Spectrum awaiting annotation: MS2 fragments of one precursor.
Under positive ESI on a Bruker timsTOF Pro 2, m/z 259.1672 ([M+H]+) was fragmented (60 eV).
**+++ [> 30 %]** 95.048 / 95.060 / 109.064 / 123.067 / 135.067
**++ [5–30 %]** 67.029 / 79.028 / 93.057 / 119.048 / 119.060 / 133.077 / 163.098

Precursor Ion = C13H19N6+
Formula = C13H18N6
Smiles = Cn1nccc1C1CCCN(c2cc(N)ncn2)C1
